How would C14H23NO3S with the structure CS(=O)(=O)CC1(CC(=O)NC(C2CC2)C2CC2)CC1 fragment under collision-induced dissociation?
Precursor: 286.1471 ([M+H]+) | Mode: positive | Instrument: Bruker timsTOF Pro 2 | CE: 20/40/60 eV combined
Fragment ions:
```
peak 67.0558 / 5 "C5H7+"
peak 93.0709 / 11 "C7H9+"
peak 95.0867 / 100 "C7H11+"
peak 112.1129 / 22 "C7H14N+"
peak 147.0484 / 20 "C6H11O2S+"
peak 175.0430 / 21 "C7H11O3S+"
peak 206.1543 / 5 "C13H20NO+"
peak 286.1479 / 32 "C14H24NO3S+"
```
CCS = 165.6
